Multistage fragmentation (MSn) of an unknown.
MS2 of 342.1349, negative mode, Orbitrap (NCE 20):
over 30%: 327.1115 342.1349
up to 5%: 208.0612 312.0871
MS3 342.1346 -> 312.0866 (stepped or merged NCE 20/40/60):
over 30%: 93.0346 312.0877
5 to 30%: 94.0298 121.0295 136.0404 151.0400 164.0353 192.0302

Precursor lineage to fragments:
C19H20NO5- -(C2H6)-> C17H14NO5-
adduct	[M-H]-
formula	C19H21NO5
name	N-Trans-Sinapoyltyramine
smiles	COc1cc(C=CC(=O)NCCc2ccc(O)cc2)cc(OC)c1O
reported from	Raphanus sativus, Lindera glauca
